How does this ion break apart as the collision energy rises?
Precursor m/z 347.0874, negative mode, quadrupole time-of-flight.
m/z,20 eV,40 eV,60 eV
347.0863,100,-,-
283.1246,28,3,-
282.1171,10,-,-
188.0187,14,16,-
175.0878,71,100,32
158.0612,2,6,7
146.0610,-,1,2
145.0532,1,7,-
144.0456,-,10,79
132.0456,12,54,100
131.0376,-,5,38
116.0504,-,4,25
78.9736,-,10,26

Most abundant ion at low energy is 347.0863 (C17H16FN2O3S-); at high energy it is 132.0456 (C8H6NO-).
{"adduct": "[M-H]-", "fragments": "188.0187 C7H7FNO2S-; 175.0878 C10H11N2O-; 144.0456 C9H6NO-; 132.0456 C8H6NO-; 131.0376 C8H5NO-; 116.0504 C8H6N-; 78.9736 HNO2S-", "formula": "C17H17FN2O3S", "smiles": "O=C1Cc2ccccc2N1CCNS(=O)(=O)Cc1ccc(F)cc1"}
